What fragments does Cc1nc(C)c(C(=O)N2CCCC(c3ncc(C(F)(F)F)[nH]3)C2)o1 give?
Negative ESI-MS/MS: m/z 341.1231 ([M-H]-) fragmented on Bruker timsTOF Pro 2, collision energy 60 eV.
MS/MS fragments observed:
mz,intensity,formula
218.0918,100,C9H11F3N3-
161.0339,78,C6H4F3N2-
148.0260,69,C5H3F3N2-
216.0756,26,C9H9F3N3-
88.0003,23,
142.0379,20,
187.0487,18,C8H6F3N2-
198.0852,16,C9H10F2N3-
178.0793,15,
129.0272,14,C5H3F2N2-
188.0439,11,C7H5F3N3-
174.0416,10,C7H5F3N2-
96.0456,9,C5H6NO-
197.0821,7,C11H9N4-
141.0270,6,C6H3F2N2-
